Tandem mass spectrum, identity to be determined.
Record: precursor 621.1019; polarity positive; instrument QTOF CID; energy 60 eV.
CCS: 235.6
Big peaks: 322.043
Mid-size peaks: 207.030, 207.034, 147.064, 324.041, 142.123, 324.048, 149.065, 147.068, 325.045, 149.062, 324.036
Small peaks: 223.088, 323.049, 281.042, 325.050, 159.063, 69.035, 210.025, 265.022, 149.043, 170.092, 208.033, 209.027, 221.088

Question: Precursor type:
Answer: [2M+Na]+
Question: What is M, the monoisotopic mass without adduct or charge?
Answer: 299.0561
Question: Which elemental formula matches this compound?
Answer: C13H14ClNO5
Question: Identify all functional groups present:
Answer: ester; amide; methoxy; benzene ring; aryl chloride
Question: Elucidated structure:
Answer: O1COc2cc(C(=O)NC(C)(C)C(=O)OC)cc(Cl)c21
